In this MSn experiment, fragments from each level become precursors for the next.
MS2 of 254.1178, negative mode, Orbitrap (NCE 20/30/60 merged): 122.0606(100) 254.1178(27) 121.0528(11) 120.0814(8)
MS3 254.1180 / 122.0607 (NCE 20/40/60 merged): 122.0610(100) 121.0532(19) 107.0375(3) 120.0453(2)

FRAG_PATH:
C16H16NO2-, minus C9H8O gives C7H8NO-
Adduct	[M-H]-
Formula	C16H17NO2
Smiles	Cc1ccc(O)c(NC(=O)CCc2ccccc2)c1
Name	N-(2-hydroxy-5-methylphenyl)-3-phenylpropanamide
